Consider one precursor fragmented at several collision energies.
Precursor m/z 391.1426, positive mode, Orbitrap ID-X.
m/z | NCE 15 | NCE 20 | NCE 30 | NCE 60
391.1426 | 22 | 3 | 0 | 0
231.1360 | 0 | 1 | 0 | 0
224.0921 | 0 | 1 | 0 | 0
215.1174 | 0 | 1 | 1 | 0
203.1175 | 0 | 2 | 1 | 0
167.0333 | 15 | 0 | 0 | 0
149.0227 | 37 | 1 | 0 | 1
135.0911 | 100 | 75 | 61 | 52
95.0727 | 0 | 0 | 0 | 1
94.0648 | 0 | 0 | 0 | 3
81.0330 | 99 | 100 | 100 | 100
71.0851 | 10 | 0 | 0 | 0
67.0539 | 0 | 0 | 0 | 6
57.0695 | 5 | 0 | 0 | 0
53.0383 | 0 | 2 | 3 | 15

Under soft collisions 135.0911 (C8H11N2+) leads; under hard collisions 81.0330 (C5H5O+) leads.
{"adduct": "[M+H]+", "fragments": "135.0911 C8H11N2+; 81.0330 C5H5O+; 53.0383 C4H5+", "formula": "C18H22N4O4S", "smiles": "Cc1noc(C)c1S(=O)(=O)N(Cc1ccco1)Cc1nn(C)c2c1CCC2"}
